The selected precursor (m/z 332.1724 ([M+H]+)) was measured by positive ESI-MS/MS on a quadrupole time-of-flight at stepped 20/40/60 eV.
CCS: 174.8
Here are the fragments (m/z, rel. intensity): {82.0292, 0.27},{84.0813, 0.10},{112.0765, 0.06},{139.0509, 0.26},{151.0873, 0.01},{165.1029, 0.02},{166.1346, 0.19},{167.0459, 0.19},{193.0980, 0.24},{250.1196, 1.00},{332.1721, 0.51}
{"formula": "C16H21N5O3", "groups": "amide, pyrrolidine, pyrazole, pyrimidine", "smiles": "Cc1cnn(CC2CCCN2C(=O)Cn2ccc(=O)n(C)c2=O)c1"}
